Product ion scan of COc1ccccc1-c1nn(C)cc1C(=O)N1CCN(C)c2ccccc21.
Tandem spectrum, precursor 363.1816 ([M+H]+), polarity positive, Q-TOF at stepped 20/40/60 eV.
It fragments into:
**High (> 30 %)** 215.082; 200.059
**Mid (5–30 %)** 187.087
**Low (≤ 5 %)** 199.051; 172.064; 159.092; 146.061; 118.066
